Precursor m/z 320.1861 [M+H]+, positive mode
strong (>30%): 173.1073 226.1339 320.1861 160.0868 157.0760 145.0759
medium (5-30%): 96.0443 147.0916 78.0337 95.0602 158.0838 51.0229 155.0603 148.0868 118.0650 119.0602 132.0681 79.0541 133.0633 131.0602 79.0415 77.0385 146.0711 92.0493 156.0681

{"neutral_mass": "319.1797", "formula": "C19H21N5", "fragments": "226.1339 C14H16N3+; 173.1073 C11H13N2+; 160.0868 C9H10N3+", "smiles": "Cn1c(N2CCC3CN(c4ccccn4)CC32)nc2ccccc21", "instrument": "Orbitrap ID-X, MSn scans merged into one pseudo-MS2", "collision_energy": "NCE 20/40/45/60 merged"}
